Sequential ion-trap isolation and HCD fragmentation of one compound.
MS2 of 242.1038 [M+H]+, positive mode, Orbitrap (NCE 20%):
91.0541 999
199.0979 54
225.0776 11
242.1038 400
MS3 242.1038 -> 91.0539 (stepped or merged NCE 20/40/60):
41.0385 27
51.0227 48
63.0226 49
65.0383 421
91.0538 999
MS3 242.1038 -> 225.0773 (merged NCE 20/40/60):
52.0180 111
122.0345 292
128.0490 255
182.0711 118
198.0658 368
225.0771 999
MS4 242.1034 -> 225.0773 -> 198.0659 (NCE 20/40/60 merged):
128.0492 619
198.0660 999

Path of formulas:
C12H12N5O+ -(C5H5N5O)-> C7H7+
C12H12N5O+ -(H3N)-> C12H9N4O+ -(CHN)-> C11H8N3O+
{"formula": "C12H11N5O", "smiles": "Nc1nc(OCc2ccccc2)c2[nH]cnc2n1", "name": "o6-benzylguanine"}
